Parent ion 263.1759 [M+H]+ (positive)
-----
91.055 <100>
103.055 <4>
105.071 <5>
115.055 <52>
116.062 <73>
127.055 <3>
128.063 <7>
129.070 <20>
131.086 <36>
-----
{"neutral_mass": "262.1681", "formula": "C15H22N2O2", "groups": "alcohol; urea; benzene ring", "smiles": "CCC(CO)NC(=O)NC1CCc2c(C)cccc21", "instrument": "Bruker timsTOF Pro 2", "collision_energy": "60 eV", "ccs": "159.5"}
